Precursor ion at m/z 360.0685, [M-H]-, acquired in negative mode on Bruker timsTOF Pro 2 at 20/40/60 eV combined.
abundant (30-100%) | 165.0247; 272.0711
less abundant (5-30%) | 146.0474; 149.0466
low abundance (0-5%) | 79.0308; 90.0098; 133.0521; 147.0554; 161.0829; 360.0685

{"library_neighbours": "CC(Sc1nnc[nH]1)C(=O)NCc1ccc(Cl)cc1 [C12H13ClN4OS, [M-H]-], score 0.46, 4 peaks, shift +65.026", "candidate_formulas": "C16H16ClN5OS (-1.8 ppm), C19H17F2NS2 (-3.5 ppm), C13H17ClFN5O2S (-4.9 ppm), C19H12ClN5O (+7.6 ppm), C17H8FN7O2 (+9.5 ppm); 116 CHNOPSFCl formulas within 10 ppm", "formula": "C16H16ClN5OS", "smiles": "CC(Sc1ncnc2c1cnn2C)C(=O)NCc1ccc(Cl)cc1"}
